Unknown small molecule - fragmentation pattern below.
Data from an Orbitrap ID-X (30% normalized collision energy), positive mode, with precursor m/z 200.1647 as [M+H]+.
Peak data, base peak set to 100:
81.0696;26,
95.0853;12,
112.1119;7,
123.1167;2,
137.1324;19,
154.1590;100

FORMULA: C11H21NO2
SMILES: CC1CCC(C(C)C)C(N)(C(=O)O)C1
